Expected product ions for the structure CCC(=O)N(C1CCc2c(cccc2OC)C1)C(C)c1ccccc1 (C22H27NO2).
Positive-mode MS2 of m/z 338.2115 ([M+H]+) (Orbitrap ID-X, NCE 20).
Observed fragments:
+++ (30-100%) at m/z 105.070 / 161.096 / 234.149.
++ (5-30%) at m/z 74.060 / 178.123 / 229.145 / 338.210.
+ (0-5%) at m/z 159.081.
